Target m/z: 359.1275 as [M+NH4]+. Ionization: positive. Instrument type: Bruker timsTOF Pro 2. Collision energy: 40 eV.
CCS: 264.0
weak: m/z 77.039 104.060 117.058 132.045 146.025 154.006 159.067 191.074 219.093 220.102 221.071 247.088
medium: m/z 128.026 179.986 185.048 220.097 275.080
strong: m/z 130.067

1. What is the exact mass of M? 341.0931
2. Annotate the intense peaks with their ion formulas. 275.080 C17H11N2O2+; 130.067 C9H8N+; 128.026 C6H7ClN+
3. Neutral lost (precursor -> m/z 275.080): CH9ClN2
4. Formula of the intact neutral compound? C18H16ClN3O2
5. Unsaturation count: 12
6. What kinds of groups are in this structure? amide, benzene ring, indole, aryl chloride
7. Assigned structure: c1cc(C(=O)NC)cc(NC(=O)Cc2c[nH]c3ccccc23)c1Cl
8. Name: 4-chloro-3-[2-(1H-indol-3-yl)acetamido]-N-methylbenzamide
